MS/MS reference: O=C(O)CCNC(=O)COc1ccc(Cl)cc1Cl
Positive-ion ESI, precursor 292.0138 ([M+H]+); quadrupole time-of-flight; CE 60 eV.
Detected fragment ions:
74.0167	8
75.0236	6
108.9847	62
111.0003	100
112.0081	29
144.9620	97
146.9770	13
